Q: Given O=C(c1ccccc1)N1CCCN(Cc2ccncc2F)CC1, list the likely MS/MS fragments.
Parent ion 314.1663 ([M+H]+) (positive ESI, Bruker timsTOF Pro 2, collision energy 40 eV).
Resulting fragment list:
(77.0386 0.299) C6H5+,(105.0338 1.000) C7H5O+,(162.0920 0.045) C10H12NO+,(174.0919 0.030) C11H12NO+
